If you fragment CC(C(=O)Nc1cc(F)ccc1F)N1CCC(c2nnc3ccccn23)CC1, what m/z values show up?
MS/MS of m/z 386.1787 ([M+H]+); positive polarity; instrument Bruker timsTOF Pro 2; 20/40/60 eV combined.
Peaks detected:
108.081/2.3 = C7H10N+
110.097/68.5 = C7H12N+
160.088/2.6
172.088/7.7
186.103/11.9
229.145/100.0
386.179/80.5 = C20H22F2N5O+
